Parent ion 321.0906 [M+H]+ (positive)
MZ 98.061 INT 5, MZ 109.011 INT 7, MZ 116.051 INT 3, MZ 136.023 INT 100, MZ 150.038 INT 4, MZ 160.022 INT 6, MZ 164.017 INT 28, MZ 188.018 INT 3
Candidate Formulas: C15H16N2O4S (+0.8 ppm), C10H11F3N6O3 (-3.6 ppm), C16H17FN2S2 (+5.0 ppm); 79 CHNOPSFCl formulas within 10 ppm
Formula: C15H16N2O4S
Fragments: 164.017 C8H6NOS+; 160.022 C9H6NS+; 136.023 C7H6NS+; 109.011 C6H5S+; 98.061 C5H8NO+
Rdbe: 9
Smiles: O=C(O)C1CCN(C(=O)CC2Sc3ccccc3NC2=O)C1
Instrument: Bruker timsTOF Pro 2
Collision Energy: 60 eV
Ccs: 170.9
